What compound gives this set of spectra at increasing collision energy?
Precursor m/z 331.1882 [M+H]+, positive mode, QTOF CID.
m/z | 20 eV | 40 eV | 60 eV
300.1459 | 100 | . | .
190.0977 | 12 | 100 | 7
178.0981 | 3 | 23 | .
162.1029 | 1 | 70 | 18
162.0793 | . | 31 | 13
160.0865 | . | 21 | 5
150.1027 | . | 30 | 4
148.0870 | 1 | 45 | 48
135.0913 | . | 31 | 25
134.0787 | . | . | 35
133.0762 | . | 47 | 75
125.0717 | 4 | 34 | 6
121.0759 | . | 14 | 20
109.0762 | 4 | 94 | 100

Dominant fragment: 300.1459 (C15H18N5O2+) at low energy, 109.0762 (C6H9N2+) at high energy.
{"fragments": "300.1459 C15H18N5O2+; 190.0977 C10H12N3O+; 178.0981 C9H12N3O+; 162.1029 C9H12N3+; 160.0865 C9H10N3+; 150.1027 C8H12N3+; 148.0870 C8H10N3+; 135.0913 C8H11N2+", "formula": "C16H22N6O2", "smiles": "Cc1c(C2C(NCc3nc(C4CC4)no3)CC(=O)N2C)cnn1C"}
